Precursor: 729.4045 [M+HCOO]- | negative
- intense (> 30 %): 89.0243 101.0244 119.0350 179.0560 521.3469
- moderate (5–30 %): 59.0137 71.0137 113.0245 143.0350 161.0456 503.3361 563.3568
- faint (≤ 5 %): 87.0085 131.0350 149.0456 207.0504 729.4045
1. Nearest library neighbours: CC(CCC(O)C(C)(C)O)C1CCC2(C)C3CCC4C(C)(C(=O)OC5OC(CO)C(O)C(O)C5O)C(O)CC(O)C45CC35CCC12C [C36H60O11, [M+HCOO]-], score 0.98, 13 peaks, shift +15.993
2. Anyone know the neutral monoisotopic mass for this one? 684.4085
3. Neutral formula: C36H60O12
4. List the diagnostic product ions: 113.0245 = hexuronic-acid or hexose ring fragment; 59.0137 = acetate or sugar cross-ring ion
5. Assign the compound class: Lipids and lipid-like molecules > Prenol lipids > Terpene glycosides
6. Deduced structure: CC(CC(O)C(O)C(C)(C)O)C1CCC2(C)C3CCC4C(C)(C(=O)OC5OC(CO)C(O)C(O)C5O)C(O)CC(O)C45CC35CCC12C
7. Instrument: Orbitrap ID-X
8. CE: 20% (normalized)
